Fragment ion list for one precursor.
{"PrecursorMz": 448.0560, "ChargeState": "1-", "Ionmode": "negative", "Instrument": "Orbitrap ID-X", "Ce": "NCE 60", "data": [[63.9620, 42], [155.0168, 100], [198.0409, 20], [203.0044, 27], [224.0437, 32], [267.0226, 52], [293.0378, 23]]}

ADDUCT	[M-H]-
NEUTRAL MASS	449.0633
FORMULA	C18H13F6N3O2S
NAME	Pyr10
SMILES	Cc1ccc(S(=O)(=O)Nc2ccc(-n3nc(C(F)(F)F)cc3C(F)(F)F)cc2)cc1
